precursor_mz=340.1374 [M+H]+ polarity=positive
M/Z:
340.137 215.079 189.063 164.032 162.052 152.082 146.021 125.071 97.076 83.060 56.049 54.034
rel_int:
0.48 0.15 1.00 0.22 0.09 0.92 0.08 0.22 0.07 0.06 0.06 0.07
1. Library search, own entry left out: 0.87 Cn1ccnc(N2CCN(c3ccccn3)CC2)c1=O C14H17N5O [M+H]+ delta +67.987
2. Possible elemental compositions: C15H16F3N5O (-1.7 ppm), C18H15F2N5 (+1.7 ppm), C14H23F2NO4S (-4.3 ppm); 25 CHNOPSFCl formulas within 5 ppm
3. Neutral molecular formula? C15H16F3N5O
4. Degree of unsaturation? 9
5. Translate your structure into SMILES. Cn1ccnc(N2CCN(c3ccc(C(F)(F)F)cn3)CC2)c1=O
6. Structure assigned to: 1-methyl-3-{4-[5-(trifluoromethyl)pyridin-2-yl]piperazin-1-yl}-1,2-dihydropyrazin-2-one
7. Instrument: Orbitrap ID-X, MSn scans merged into one pseudo-MS2
8. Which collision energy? stepped or merged NCE 20/30/40/60
